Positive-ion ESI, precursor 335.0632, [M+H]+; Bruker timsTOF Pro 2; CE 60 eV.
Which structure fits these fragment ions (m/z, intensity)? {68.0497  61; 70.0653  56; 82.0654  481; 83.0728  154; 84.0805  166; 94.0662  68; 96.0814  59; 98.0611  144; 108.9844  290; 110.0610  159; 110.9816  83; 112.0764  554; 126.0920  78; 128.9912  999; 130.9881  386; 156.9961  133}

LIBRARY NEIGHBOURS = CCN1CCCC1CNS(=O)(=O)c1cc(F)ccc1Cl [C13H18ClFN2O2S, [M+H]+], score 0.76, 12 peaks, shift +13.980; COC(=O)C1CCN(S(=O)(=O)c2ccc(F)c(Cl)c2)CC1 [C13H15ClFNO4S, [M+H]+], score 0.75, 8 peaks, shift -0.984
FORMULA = C13H16ClFN2O3S
FRAGMENTS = 112.0764 C6H10NO+; 108.9844 C6H2Cl+; 84.0805 C5H10N+; 83.0728 C5H9N+; 82.0654 C5H8N+
GROUPS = lactam; sulfonamide; benzene ring; aryl fluoride; aryl chloride
SMILES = CN1CCC(CNS(=O)(=O)c2cc(F)cc(Cl)c2)CC1=O
